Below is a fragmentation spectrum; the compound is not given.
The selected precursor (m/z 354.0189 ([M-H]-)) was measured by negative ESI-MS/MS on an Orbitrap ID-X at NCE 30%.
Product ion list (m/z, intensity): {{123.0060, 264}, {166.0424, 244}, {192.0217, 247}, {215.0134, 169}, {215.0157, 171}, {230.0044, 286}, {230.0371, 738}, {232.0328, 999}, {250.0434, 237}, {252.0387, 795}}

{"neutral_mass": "355.0257", "precursor_ion": "C13H12ClF3NO3S-", "fragments": "252.0387 C13H9ClF2N-; 250.0434 C13H10ClFNO-; 230.0044 C9H9ClNO2S-; 192.0217 C10H7ClNO-; 166.0424 C9H9ClN-; 123.0060 C4H2F3O-", "formula": "C13H13ClF3NO3S", "rdbe": "6", "groups": "amide, benzene ring, trifluoromethyl, aryl chloride", "smiles": "c1cc(Cl)cc2c1S(=O)(=O)CC2N(C)C(=O)CCC(F)(F)F"}
